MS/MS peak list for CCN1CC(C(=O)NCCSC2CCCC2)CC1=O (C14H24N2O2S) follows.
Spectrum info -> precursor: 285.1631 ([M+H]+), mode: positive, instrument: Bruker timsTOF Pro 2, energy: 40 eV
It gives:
61.0105,14% = C2H5S+;69.0700,31% = C5H9+;
72.0437,3% = C3H6NO+;84.0448,36% = C4H6NO+;
84.0803,3% = C5H10N+;95.0864,2%;
98.0600,60% = C5H8NO+;100.0397,21% = C4H6NO2+;
112.0756,60% = C6H10NO+;126.0550,100% = C6H8NO2+;
129.0733,19% = C7H13S+;140.0720,3% = C7H10NO2+;
160.0422,5% = C6H10NO2S+
Collision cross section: 172.5
